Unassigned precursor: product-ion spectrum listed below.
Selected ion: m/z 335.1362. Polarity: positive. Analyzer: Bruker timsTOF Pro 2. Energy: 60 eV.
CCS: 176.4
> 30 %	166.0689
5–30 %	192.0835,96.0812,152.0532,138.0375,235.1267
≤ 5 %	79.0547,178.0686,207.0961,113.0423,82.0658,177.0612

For [M+H]+ the neutral molecule weighs 335.1362 - 1.0073 = 334.1289.
Of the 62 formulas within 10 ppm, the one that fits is C16H22N4S2 (+1.0 ppm, RDBE 8).
Observed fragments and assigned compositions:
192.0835 C11H14NS+, loss of C5H9N3S
166.0689 C9H12NS+, loss of C7H11N3S
152.0532 C8H10NS+, loss of C8H13N3S
138.0375 C7H8NS+, loss of C9H15N3S
96.0812 C6H10N+, loss of C10H13N3S2
Cleaved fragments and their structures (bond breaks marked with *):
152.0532 *C(*)c1nc2c(s1)CCCC2
138.0375 *c1nc2c(s1)CCCC2
96.0812 *CN1CCCC(*)C1
Confirmed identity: 2-{1-[(5-methyl-1,3,4-thiadiazol-2-yl)methyl]piperidin-3-yl}-4,5,6,7-tetrahydro-1,3-benzothiazole, C16H22N4S2, Cc1nnc(CN2CCCC(c3nc4c(s3)CCCC4)C2)s1
